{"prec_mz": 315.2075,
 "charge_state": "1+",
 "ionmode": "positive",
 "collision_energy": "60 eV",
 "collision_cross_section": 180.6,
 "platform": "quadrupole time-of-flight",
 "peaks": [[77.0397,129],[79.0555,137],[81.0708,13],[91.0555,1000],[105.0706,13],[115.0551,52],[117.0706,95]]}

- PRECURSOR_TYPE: [M+H]+
- From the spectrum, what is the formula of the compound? C19H26N2O2
- Resolved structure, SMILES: O=C(NC1C=CC(CO)C1)NC(CC1CCC1)c1ccccc1
